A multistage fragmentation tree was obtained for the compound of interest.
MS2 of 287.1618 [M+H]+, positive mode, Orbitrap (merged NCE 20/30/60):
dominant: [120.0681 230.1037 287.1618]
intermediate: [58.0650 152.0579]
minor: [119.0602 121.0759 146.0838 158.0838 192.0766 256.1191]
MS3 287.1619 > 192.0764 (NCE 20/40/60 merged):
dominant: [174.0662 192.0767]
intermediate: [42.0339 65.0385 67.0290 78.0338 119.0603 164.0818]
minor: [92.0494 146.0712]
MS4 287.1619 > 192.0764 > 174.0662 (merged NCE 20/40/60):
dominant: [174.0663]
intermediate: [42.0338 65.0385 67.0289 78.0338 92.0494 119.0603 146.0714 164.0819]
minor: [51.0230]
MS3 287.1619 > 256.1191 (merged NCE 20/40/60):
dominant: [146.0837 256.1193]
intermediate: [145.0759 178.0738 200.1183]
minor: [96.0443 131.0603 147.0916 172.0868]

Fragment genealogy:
C14H19N6O+ -(CH5N)-> C13H14N5O+
Formula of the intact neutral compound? C14H18N6O. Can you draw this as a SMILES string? CN1CCN(c2cc(C(=O)Nc3cn[nH]c3)ccn2)CC1.
